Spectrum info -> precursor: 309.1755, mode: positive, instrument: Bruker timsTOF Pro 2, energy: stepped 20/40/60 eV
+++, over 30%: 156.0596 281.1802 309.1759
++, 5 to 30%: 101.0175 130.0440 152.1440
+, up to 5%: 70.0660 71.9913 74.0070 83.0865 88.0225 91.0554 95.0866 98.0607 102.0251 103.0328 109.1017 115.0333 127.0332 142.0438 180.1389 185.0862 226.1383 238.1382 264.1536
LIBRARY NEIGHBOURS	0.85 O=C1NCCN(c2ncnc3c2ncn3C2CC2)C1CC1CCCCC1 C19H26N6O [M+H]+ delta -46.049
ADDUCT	[M+H]+
FORMULA	C15H24N4OS
SMILES	CCc1nsc(N2CCNC(=O)C2CC2CCCCC2)n1
NAME	3-(cyclohexylmethyl)-4-(3-ethyl-1,2,4-thiadiazol-5-yl)piperazin-2-one
